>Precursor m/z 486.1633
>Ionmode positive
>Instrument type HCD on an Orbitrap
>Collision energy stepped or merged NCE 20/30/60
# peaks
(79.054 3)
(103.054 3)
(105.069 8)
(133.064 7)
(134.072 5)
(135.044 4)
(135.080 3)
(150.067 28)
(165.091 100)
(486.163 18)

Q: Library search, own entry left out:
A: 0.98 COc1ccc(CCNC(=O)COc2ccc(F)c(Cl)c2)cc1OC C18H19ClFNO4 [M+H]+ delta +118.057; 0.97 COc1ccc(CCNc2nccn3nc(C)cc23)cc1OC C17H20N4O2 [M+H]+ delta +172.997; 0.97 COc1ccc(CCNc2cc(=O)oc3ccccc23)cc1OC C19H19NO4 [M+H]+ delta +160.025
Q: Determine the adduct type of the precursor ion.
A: [M+H]+
Q: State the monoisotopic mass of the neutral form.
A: 485.1562
Q: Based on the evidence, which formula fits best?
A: C25H22F3N3O4
Q: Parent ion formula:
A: C25H23F3N3O4+
Q: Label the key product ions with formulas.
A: 165.091 C10H13O2+; 135.044 C8H7O2+; 133.064 C9H9O+; 105.069 C8H9+
Q: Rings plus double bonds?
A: 15
Q: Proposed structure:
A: COc1ccc(CCn2c(=O)c3ncccc3n(Cc3cccc(C(F)(F)F)c3)c2=O)cc1OC
